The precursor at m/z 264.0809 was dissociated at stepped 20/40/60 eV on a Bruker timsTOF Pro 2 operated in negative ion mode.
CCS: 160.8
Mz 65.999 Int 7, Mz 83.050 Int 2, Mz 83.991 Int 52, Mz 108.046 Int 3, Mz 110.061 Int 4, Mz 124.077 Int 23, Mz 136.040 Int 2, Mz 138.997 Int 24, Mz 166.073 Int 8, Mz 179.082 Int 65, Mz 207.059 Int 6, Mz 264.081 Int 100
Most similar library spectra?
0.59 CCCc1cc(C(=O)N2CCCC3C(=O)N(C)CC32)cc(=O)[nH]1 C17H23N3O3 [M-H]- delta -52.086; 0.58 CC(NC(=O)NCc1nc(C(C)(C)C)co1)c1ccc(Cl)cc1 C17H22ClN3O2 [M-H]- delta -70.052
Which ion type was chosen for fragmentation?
[M-H]-
From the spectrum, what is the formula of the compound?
C12H15N3O2S
Assign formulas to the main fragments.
179.082 C9H11N2O2-, 138.997 C5H3N2OS-, 83.991 C3H2NS-
What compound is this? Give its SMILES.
Cc1noc(C(C)C)c1C(=O)NCc1nccs1
